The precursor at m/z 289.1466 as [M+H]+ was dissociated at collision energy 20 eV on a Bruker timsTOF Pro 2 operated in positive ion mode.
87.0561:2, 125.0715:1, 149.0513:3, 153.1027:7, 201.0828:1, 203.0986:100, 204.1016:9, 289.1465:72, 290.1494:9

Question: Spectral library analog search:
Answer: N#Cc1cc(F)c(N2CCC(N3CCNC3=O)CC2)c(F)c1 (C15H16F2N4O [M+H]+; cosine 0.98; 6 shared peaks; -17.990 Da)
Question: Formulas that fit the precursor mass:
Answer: C15H17FN4O (+2.4 ppm), C11H22F2O6 (+3.0 ppm), C15H20N4S (-5.4 ppm), C10H17F5N4 (+6.9 ppm), C9H22ClFN4O3 (+10.0 ppm); 23 CHNOPSFCl formulas within 10 ppm
Question: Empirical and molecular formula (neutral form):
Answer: C15H17FN4O
Question: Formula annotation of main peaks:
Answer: 203.0986 C12H12FN2+; 153.1027 C8H13N2O+; 149.0513 C8H6FN2+
Question: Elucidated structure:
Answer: N#Cc1ccc(N2CCC(N3CCNC3=O)CC2)c(F)c1
